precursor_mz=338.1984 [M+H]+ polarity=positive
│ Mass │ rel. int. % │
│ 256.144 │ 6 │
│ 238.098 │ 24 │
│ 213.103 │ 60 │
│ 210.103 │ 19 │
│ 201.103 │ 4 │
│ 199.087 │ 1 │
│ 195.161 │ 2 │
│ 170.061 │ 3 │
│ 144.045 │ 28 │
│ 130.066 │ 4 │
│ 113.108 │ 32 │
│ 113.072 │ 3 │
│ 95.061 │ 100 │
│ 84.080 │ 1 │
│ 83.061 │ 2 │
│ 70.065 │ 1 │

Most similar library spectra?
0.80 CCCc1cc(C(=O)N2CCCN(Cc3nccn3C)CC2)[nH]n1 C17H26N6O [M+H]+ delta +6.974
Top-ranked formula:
C19H23N5O
Neutral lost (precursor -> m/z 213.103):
C6H11N3
Determine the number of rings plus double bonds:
11
In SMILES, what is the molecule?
c1(CN2CCCN(C(=O)c3cc4ccccc4[nH]3)CC2)nccn1C
Instrument:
Bruker timsTOF Pro 2
Collision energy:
40 eV
CCS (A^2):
183.7
